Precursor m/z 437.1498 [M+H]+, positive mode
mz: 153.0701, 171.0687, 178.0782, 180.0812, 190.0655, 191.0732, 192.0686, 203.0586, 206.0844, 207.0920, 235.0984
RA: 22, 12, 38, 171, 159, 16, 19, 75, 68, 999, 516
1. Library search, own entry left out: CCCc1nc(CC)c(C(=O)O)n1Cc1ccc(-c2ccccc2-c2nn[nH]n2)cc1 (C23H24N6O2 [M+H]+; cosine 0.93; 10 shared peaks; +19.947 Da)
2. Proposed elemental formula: C22H21ClN6O2
3. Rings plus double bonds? 15
4. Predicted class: Benzenoids > Benzene and substituted derivatives > Biphenyls and derivatives
5. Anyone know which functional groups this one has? carboxylic acid; benzene ring; imidazole; aryl chloride
6. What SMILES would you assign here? c1ccc(-c2ccc(Cn3c(CCCC)nc(Cl)c3C(=O)O)cc2)c(-c2nn[nH]n2)c1
7. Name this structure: Losartan carboxylic acid
8. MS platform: Orbitrap ID-X
9. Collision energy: NCE 30
